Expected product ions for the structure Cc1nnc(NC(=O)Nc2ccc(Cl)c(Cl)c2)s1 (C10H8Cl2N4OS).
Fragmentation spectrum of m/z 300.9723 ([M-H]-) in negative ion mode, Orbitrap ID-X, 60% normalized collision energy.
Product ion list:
strong (>30%): 114.0124 57.9751 72.9860
medium (5-30%): 159.9718 41.0140 [CHN2-]
weak (<5%): 40.0062 [CN2-] 80.0248 123.9953 [C6H3ClN-] 71.9908
